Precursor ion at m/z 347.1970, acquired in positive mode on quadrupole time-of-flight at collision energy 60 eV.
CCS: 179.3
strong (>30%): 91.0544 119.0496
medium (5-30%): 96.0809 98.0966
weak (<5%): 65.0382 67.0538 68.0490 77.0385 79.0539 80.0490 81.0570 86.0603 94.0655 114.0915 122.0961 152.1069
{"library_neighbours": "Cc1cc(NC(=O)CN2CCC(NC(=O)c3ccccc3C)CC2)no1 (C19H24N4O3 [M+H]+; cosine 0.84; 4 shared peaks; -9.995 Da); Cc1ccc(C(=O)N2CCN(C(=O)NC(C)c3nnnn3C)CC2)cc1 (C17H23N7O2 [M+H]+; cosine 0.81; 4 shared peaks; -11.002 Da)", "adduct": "[M+H]+", "formula": "C19H26N2O4", "precursor_ion": "C19H27N2O4+", "diagnostic_ions": "91.0544 = benzyl/tropylium; 77.0385 = phenyl", "rdbe": "8", "smiles": "O=C(C1COc2ccccc21)N1CCC(O)(CN2CCOCC2)CC1", "name": "1-(2,3-dihydro-1-benzofuran-3-carbonyl)-4-[(morpholin-4-yl)methyl]piperidin-4-ol"}
